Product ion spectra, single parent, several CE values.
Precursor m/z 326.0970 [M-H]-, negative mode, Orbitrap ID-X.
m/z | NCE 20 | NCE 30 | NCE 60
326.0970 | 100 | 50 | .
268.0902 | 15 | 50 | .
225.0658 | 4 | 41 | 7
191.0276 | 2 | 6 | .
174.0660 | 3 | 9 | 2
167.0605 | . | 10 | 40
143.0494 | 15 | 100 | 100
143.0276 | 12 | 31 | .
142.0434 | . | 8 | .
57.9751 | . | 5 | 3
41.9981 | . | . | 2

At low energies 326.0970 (C17H16N3O2S-) dominates the spectrum; 143.0494 (C10H7O-) does so at high energies.
Q: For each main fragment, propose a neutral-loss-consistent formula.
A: 268.0902 C15H14N3S-, 143.0494 C10H7O-
Q: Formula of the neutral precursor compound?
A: C17H17N3O2S
Q: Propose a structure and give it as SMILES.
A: c1(NC(=O)COc2ccc3ccccc3c2)nnc(C(C)C)s1
